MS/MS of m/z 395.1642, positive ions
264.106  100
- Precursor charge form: [M+H]+
- Formulas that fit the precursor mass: C19H24ClFN4O2 (-0.7 ppm), C19H26N2O5S (+1.7 ppm), C16H24F6O4 (-2.4 ppm), C10H27ClN6O8 (-2.5 ppm); 127 CHNOPSFCl formulas within 10 ppm
- What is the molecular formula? C19H26N2O5S
- Major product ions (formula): 264.106 C14H18NO2S+
- Inferred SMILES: C(=O)(c1cc2c(s1)CCOC2)N1CCCCC1COC(=O)N1CCOCC1
- Title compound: (1-{4H,6H,7H-thieno[3,2-c]pyran-2-carbonyl}piperidin-2-yl)methyl morpholine-4-carboxylate
- Instrument: Bruker timsTOF Pro 2
- Which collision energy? 20 eV
- CCS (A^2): 198.4
